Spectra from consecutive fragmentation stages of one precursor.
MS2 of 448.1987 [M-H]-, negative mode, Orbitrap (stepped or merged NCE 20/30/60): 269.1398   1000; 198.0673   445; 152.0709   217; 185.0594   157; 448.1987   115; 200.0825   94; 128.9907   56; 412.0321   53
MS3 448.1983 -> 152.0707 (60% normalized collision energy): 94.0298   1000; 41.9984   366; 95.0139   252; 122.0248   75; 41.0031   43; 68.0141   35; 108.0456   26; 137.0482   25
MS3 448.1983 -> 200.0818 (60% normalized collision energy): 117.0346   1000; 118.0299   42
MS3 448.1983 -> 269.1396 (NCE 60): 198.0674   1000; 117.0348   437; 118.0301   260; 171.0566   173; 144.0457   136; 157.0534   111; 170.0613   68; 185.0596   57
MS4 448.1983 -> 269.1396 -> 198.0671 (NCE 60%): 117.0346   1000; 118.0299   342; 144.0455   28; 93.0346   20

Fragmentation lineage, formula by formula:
C24H26N5O4- -(C16H16N4O2)-> C8H10NO2-
C24H26N5O4- -(C13H16N2O3)-> C11H10N3O-
C24H26N5O4- -(C9H9NO3)-> C15H17N4O- -(C4H9N)-> C11H8N3O-
Q: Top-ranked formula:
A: C24H27N5O4
Q: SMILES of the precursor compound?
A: COc1ccc(-c2ccc(N3CCN(C(=O)Nc4cc(OC)cc(OC)c4)CC3)nn2)cc1
